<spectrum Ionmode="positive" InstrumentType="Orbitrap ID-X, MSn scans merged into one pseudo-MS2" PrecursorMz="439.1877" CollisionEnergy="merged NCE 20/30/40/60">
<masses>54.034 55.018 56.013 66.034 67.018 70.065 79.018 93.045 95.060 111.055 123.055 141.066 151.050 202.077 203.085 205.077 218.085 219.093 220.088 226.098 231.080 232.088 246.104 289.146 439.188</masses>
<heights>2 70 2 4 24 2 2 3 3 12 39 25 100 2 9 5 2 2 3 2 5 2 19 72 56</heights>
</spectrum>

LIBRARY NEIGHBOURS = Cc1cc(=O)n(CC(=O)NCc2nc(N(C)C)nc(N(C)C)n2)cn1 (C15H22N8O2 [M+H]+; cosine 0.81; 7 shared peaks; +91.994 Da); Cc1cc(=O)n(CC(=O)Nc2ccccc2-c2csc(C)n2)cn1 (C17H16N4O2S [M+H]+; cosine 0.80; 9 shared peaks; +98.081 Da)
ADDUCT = [M+H]+
CANDIDATE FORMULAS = C13H33F2N6O2PS2 (-1.8 ppm), C22H23FN6O3 (-2.6 ppm), C16H28ClF5N4O2 (-3.8 ppm); 99 CHNOPSFCl formulas within 5 ppm
FORMULA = C22H23FN6O3
SMILES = COc1ccc(-c2ncnc(N3CCN(C(=O)Cn4cnc(C)cc4=O)CC3)c2F)cc1
